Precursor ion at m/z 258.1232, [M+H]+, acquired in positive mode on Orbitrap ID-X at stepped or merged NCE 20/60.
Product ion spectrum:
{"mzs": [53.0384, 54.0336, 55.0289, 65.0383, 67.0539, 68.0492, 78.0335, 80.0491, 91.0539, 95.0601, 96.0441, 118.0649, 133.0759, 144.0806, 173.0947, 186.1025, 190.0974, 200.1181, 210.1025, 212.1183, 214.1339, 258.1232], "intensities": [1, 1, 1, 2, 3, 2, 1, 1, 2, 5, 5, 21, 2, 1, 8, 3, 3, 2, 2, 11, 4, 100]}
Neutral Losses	CO2 (carbon dioxide) to 214.1339; CH2O2 (formic acid (or H2O + CO)) to 212.1183
Formula	C14H15N3O2
Smiles	Cc1cccc(-c2nnc3n2CC(C(=O)O)CC3)c1
